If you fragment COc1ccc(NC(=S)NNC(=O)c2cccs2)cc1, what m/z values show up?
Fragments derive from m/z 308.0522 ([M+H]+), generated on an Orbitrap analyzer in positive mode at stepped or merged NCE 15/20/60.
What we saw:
INTERMEDIATE, 5-30% at m/z 59.024; 85.010; 108.057; 110.990; 124.075; 166.032; 184.984.
DOMINANT, >30% at m/z 143.027.
